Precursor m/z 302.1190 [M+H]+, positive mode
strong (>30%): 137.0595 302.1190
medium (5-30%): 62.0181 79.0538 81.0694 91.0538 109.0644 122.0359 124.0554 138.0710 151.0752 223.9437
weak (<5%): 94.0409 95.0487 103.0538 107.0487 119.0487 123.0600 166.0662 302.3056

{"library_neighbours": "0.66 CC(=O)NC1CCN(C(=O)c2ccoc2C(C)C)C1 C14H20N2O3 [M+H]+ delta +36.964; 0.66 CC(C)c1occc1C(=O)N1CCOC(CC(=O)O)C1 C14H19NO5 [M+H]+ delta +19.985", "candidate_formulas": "C11H24ClNO4S (+0.9 ppm), C17H16FNO3 (+1.0 ppm), C11H22Cl2FN3O (-2.2 ppm), C12H17ClFN5O (+3.8 ppm), C11H17FN5O2P (+4.4 ppm); 20 CHNOPSFCl formulas within 5 ppm", "formula": "C17H16FNO3", "fragments": "151.0752 C9H11O2+; 138.0710 C8H9FN+; 137.0595 C8H9O2+; 124.0554 C7H7FN+; 91.0538 C7H7+", "diagnostic_ions": "91.0538 = benzyl/tropylium", "smiles": "C1(C)Oc2c(cccc2OC)CN(c2ccccc2F)C1=O", "instrument": "Orbitrap ID-X", "collision_energy": "merged NCE 15/20/30/60"}
